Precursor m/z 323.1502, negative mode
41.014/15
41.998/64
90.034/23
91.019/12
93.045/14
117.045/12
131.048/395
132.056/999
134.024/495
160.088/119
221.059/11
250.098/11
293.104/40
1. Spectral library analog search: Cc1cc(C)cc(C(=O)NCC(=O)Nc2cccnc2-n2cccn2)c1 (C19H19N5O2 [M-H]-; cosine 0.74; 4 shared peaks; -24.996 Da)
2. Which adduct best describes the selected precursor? [M-H]-
3. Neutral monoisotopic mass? 324.1586
4. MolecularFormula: C18H20N4O2
5. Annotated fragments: 160.088 C9H10N3-, 134.024 C7H4NO2-, 132.056 C7H6N3-, 131.048 C7H5N3-, 41.998 CNO-
6. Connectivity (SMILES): CCOc1cccc(NC(=O)c2cc3cnn(CC)c3nc2C)c1
7. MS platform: Orbitrap ID-X
8. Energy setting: 60% (normalized)
